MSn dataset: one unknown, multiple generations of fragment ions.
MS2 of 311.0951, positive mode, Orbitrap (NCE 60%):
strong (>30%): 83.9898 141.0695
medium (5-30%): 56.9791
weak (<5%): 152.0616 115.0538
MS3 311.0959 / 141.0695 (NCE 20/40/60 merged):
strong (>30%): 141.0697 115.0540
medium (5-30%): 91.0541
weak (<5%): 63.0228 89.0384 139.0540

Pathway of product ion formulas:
C16H15N4OS+, minus C5H6N4OS gives C11H9+
By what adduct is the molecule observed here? [M+H]+. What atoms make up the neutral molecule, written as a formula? C16H14N4OS. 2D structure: c1cccc2c(Cc3nn4c(COC)nnc4s3)cccc12.
